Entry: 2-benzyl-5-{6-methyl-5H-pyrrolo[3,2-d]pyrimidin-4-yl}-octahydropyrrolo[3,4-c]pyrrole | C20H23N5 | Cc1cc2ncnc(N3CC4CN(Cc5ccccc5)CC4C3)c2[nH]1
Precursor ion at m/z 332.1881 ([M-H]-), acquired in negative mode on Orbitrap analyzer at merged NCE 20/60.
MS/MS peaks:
332.1880,100 [C20H22N5-] 240.1252,12 [C13H14N5-] 211.0985,4 [C12H11N4-] 199.0985,17 [C11H11N4-] 197.0829,19 [C11H9N4-] 185.0829,2 [C10H9N4-] 173.0829,4 [C9H9N4-] 159.0673,3 [C8H7N4-] 147.0672,7 [C7H7N4-] 146.0594,2 [C7H6N4-]
